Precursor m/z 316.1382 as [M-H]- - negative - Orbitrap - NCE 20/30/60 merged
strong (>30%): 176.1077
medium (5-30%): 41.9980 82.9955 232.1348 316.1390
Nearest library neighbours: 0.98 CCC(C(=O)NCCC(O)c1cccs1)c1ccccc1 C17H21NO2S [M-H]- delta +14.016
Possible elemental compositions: C18H23NO2S (+1.7 ppm), C9H24ClN5O5 (-3.5 ppm), C15H22ClF2N3 (-4.9 ppm); 15 CHNOPSFCl formulas within 5 ppm
Predicted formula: C18H23NO2S
Report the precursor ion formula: C18H22NO2S-
Report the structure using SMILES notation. CC(C)(C)c1ccc(C(=O)NCCC(O)c2cccs2)cc1
